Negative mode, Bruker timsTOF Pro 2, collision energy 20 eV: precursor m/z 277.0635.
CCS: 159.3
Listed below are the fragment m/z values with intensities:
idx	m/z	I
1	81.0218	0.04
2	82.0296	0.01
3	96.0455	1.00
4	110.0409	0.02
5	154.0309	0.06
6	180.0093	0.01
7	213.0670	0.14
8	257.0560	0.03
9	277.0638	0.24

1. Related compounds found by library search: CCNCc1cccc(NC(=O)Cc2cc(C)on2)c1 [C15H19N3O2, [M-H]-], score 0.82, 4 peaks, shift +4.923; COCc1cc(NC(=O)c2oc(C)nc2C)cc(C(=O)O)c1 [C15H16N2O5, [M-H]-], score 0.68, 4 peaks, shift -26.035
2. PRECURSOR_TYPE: [M-H]-
3. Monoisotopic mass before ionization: 278.0703
4. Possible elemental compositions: C13H11FN2O4 (+1.8 ppm), C8H15ClN6OS (-3.2 ppm), C8H14N4O5S (+8.2 ppm); 44 CHNOPSFCl formulas within 10 ppm
5. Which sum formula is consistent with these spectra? C13H11FN2O4
6. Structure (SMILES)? c1cc(F)c(NC(=O)Cc2cc(C)on2)cc1C(=O)O
